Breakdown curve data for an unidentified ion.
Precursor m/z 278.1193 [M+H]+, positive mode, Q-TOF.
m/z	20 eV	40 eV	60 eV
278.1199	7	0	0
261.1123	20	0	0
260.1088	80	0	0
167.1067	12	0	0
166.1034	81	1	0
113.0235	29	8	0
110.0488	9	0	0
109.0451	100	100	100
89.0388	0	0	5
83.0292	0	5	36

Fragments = 260.1088 C15H15FNO2+, 166.1034 C10H13FN+, 113.0235 C5H5O3+, 109.0451 C7H6F+
Formula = C15H16FNO3
Smiles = O=C(O)C1CC1C(=O)N(Cc1cccc(F)c1)C1CC1
